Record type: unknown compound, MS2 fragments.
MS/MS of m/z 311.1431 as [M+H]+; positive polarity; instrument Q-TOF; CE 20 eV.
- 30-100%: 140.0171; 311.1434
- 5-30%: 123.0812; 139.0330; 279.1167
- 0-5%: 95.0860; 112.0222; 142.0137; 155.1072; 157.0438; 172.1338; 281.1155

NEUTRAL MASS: 310.1351
PRECURSOR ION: C15H23N2O3S+
FRAGMENTS: 279.1167 C14H19N2O2S+; 140.0171 C6H6NOS+; 123.0812 C8H11O+
NEUTRAL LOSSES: CH4O (methanol) to 279.1167
FORMULA: C15H22N2O3S
RDBE: 6
GROUPS: ester, amide, methoxy, thiazole
SMILES: COC(=O)C1CCCCCC1NC(=O)CCc1cscn1
NAME: methyl 2-[3-(1,3-thiazol-4-yl)propanamido]cycloheptane-1-carboxylate
